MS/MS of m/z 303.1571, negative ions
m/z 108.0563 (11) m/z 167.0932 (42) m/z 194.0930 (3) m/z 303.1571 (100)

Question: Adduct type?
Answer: [M-H]-
Question: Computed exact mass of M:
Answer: 304.1648
Question: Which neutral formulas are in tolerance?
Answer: C14H28N2OS2 (+0.2 ppm), C11H24ClF3N4 (+0.7 ppm), C14H20N6O2 (-1.3 ppm); 9 CHNOPSFCl formulas within 5 ppm
Question: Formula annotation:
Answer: C14H20N6O2
Question: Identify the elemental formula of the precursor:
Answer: C14H19N6O2-
Question: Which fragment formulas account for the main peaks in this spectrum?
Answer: 194.0930 C9H12N3O2-; 167.0932 C7H11N4O-; 108.0563 C5H6N3-
Question: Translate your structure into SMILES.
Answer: Cc1cc(C)n(CC(=O)NCC2CCC(c3ncn[nH]3)O2)n1
Question: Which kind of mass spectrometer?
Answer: Orbitrap ID-X
Question: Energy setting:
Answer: NCE 20
